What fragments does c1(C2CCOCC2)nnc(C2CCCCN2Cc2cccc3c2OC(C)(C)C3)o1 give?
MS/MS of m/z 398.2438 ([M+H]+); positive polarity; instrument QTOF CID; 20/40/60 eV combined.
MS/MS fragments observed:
large (> 30 %): 161.097, 244.171. medium (5–30 %): 119.050. small (≤ 5 %): 91.055, 315.172, 398.245.
